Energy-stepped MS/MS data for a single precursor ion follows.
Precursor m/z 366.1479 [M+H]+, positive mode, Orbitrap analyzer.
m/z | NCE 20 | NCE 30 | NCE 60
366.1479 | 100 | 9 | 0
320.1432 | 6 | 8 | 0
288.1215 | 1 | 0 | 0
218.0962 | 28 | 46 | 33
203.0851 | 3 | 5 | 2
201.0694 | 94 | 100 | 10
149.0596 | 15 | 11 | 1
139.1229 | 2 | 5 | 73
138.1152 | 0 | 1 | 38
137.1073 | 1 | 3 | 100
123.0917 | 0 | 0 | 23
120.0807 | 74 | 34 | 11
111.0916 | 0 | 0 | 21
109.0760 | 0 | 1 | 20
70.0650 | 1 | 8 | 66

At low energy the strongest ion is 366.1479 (C17H24N3O4S+), but at high energy 137.1073 (C8H13N2+) outgrows it.
- Note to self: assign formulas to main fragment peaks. 201.0694 C8H13N2O2S+; 149.0596 C9H9O2+; 139.1229 C8H15N2+; 138.1152 C8H14N2+; 137.1073 C8H13N2+; 123.0917 C7H11N2+; 120.0807 C8H10N+; 111.0916 C6H11N2+
- Which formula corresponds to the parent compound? C17H23N3O4S
- Best-matching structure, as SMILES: CCc1nn(C)c(CC)c1S(=O)(=O)NC(C(=O)O)c1cccc(C)c1
